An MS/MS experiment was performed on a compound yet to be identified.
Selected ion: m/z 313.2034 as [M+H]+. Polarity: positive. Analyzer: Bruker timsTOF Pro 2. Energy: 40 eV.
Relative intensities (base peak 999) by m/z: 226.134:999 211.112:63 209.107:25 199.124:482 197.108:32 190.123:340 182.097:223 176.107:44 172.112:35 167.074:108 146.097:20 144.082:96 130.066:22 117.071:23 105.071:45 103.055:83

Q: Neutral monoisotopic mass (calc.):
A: 312.1950
Q: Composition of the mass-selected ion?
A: C18H25N4O+
Q: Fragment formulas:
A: 226.134 C14H16N3+, 190.123 C12H16NO+, 144.082 C10H10N+
Q: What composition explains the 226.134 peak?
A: C14H16N3+
Q: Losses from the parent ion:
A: C4H9NO (morpholine) to 226.134
Q: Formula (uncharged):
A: C18H24N4O
Q: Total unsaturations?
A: 9
Q: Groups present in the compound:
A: tertiary amine, aniline nitrogen, benzene ring, morpholine, pyrimidine
Q: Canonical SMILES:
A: CCc1cc(NCC(c2ccccc2)N2CCOCC2)ncn1
